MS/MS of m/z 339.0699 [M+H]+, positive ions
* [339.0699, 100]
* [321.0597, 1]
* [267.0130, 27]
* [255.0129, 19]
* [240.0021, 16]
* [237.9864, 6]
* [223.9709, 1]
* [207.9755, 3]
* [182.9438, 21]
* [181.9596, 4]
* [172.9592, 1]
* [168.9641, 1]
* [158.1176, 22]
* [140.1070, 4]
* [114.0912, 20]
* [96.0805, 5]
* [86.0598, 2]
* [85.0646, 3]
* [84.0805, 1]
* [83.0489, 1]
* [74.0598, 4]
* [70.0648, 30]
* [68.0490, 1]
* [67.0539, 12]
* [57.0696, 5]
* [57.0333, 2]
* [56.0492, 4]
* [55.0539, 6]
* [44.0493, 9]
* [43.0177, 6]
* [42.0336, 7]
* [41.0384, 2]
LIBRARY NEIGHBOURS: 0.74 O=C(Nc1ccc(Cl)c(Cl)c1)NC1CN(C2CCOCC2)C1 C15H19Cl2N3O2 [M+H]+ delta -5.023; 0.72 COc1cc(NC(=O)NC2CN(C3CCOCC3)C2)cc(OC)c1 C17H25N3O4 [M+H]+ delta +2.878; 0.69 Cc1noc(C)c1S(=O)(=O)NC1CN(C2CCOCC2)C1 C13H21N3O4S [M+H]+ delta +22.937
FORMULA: C15H19BrN2O2
FRAGMENTS: 267.0130 C11H12BrN2O+, 182.9438 C7H4BrO+, 70.0648 C4H8N+
RDBE: 7
SMILES: O=C(NC1CN(C2CCOCC2)C1)c1cccc(Br)c1
INSTRUMENT: Orbitrap ID-X
COLLISION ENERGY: NCE 20/30/60 merged
